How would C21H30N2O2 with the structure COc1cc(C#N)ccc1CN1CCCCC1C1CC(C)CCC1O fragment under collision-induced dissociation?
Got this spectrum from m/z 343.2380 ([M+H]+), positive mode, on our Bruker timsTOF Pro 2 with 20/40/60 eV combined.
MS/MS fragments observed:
+++ (30-100%): 116.050 [C8H6N+]; 146.061 [C9H8NO+]; 343.240 [C21H31N2O2+]
++ (5-30%): 89.039 [C7H5+]
+ (0-5%): 84.082 [C5H10N+]; 118.066 [C8H8N+]; 144.055; 180.175 [C12H22N+]
